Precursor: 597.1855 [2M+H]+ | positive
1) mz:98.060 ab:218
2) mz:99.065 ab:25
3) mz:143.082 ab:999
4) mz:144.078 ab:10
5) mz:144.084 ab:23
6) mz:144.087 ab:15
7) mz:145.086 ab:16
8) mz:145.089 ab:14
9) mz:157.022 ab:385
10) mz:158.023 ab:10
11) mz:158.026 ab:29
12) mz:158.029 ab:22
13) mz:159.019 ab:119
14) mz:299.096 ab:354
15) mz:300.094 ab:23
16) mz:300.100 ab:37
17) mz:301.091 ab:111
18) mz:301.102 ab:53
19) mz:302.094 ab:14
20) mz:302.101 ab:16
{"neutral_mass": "298.0884", "formula": "C14H16ClFN2O2", "smiles": "CC(NC(=O)C1CCCC(=O)N1)c1ccc(F)cc1Cl", "instrument": "Bruker timsTOF Pro 2", "collision_energy": "40 eV", "ccs": "224.4"}
